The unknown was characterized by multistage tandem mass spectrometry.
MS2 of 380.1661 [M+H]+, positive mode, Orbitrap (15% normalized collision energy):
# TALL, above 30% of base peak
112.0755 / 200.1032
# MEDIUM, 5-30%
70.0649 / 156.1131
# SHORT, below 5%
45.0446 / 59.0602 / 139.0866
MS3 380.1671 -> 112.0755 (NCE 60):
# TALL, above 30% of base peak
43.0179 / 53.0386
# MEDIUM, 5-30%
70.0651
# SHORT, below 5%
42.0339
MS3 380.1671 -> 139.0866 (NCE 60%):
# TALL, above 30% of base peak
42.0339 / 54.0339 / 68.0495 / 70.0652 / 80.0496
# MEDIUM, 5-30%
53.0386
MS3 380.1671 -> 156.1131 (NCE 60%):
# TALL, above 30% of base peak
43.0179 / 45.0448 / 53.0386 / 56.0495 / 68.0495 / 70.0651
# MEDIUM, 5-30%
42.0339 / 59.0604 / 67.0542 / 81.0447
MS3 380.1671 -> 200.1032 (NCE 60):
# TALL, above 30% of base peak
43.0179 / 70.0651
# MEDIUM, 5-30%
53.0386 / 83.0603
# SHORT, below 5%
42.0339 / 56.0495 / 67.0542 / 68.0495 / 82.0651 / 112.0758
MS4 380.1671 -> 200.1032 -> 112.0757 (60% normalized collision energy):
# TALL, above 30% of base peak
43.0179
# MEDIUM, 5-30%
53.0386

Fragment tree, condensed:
C14H26N3O9+ -(C8H16N2O8)-> C6H10NO+
C14H26N3O9+ -(C7H15NO8)-> C7H11N2O+
C14H26N3O9+ -(C7H12O8)-> C7H14N3O+
C14H26N3O9+ -(C6H12O6)-> C8H14N3O3+ -(C2H4N2O2)-> C6H10NO+
What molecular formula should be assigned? C14H25N3O9
What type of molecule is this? Carbohydrates and carbohydrate conjugates
Identity: Kasuminl
Enter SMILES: CC1OC(OC2C(O)C(O)C(O)C(O)C2O)C(N)CC1N=C(N)C(=O)O
